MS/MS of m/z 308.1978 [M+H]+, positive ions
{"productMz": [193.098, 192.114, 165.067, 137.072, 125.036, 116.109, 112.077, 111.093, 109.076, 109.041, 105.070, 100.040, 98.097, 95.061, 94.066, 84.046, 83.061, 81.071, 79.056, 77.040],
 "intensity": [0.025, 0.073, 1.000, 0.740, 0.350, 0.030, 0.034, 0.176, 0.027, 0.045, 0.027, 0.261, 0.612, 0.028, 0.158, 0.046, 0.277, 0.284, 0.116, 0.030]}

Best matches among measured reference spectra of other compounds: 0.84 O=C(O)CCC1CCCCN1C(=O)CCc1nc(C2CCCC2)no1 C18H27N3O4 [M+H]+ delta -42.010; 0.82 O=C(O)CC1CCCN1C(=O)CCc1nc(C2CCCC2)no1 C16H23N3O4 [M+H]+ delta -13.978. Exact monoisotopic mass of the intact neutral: 307.1896. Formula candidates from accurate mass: C16H25N3O3 (+3.0 ppm), C14H27F2N3S (+3.7 ppm), C11H26ClN7O (+5.8 ppm), C16H25F4N (-5.8 ppm), C10H26N7O2P (+6.4 ppm); 14 CHNOPSFCl formulas within 10 ppm. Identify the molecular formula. C16H25N3O3. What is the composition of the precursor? C16H26N3O3+. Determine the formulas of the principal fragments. 165.067 C8H9N2O2+, 137.072 C7H9N2O+, 125.036 C5H5N2O2+, 111.093 C6H11N2+, 100.040 C4H6NO2+, 98.097 C6H12N+, 83.061 C4H7N2+, 81.071 C6H9+. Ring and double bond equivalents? 6. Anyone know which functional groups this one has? amide, alcohol. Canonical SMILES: O=C(CCc1nc(C2CCCC2)no1)NC1CCCCC1O. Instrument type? Bruker timsTOF Pro 2. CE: 40 eV. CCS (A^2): 179.1.
